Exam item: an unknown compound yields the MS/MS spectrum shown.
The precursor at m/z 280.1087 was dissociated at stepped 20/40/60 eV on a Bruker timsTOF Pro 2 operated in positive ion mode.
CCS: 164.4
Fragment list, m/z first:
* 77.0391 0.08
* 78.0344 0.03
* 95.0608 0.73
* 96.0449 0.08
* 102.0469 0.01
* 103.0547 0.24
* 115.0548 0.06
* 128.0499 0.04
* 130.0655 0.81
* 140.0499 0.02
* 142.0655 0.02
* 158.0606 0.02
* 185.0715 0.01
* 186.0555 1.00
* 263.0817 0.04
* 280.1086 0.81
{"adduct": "[M+H]+", "fragments": "186.0555 C11H8NO2+; 130.0655 C9H8N+; 95.0608 C5H7N2+", "diagnostic_ions": "77.0391 = phenyl", "formula": "C16H13N3O2", "groups": "amide; phenol; benzene ring; pyridine", "smiles": "O=C(Nc1ccncc1)c1c(O)nc2ccccc2c1C"}
